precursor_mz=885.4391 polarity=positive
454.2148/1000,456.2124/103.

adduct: [2M+Na]+
formula: C23H33N3O3S
instrument: Bruker timsTOF Pro 2
collision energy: 40 eV
ccs: 288.6
